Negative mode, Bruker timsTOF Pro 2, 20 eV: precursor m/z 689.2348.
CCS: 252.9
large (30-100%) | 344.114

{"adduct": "[2M-H]-", "formula": "C18H19NO6", "fragments": "344.114 C18H18NO6-", "smiles": "C(=O)(O)C1COCCN1C(=O)c1cc(COc2ccccc2)c(C)o1"}
